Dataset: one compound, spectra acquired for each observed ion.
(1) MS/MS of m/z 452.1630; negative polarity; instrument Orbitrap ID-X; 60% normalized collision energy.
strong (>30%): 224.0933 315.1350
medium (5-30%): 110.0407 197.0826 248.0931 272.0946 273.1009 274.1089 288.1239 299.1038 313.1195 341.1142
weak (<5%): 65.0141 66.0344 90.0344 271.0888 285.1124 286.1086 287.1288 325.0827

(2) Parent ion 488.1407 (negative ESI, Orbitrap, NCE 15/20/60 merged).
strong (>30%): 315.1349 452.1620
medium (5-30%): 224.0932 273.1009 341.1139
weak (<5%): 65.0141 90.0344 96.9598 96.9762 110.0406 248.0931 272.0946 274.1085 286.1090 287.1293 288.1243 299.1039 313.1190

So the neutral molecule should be 453.1703 from 452.1630 as [M-H]-; 453.1713 from 488.1407 as [M+Cl]-.
{"formula": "C25H20FN7O", "fragments": "from the [M+Cl]- precursor, 452.1620 C25H19FN7O-, 315.1349 C18H15N6-, 299.1039 C17H11N6-, 224.0932 C12H10N5-, 110.0406 C6H5FN-", "smiles": "Cn1cc(-c2ccc3c(Nc4cccc(NC(=O)Nc5cccc(F)c5)c4)ncnc3c2)cn1", "name": "SP-96"}
